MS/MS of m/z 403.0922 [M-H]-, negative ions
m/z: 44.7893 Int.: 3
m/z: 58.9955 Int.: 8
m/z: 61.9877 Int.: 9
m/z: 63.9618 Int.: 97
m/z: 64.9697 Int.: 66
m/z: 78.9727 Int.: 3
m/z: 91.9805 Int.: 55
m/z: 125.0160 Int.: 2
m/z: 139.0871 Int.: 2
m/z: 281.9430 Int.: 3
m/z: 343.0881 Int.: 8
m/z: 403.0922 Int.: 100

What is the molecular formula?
C17H25ClN2O3S2
Main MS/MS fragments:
91.9805 CH2NO2S-; 64.9697 HO2S-; 63.9618 O2S-
Give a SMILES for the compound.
c1(Cl)ccccc1CS(=O)(=O)NCC1(N2CCSCC2)CCOCC1
Which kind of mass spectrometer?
Orbitrap ID-X
Which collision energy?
merged NCE 20/45/60
